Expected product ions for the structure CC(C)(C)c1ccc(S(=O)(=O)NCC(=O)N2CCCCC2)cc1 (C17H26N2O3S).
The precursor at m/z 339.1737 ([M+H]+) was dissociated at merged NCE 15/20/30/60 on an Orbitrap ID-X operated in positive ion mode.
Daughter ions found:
strong (>30%): 339.1733 [C17H27N2O3S+]
medium (5-30%): 69.0696 [C5H9+] 86.0961 [C5H12N+] 91.0539 105.0696 112.0754 [C6H10NO+] 161.1071 321.1629 [C17H25N2O2S+]
